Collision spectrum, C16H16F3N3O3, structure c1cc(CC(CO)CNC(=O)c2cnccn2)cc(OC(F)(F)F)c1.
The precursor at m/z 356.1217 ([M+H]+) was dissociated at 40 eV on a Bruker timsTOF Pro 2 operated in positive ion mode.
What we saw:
above 30% of base peak: 107.0248,129.0703 [C10H9+],175.0374 [C8H6F3O+],215.0686 [C11H10F3O+]
5-30%: 79.0299,109.0453,127.0545 [C10H7+],128.0624,134.0535,136.0511,149.0763,200.0450
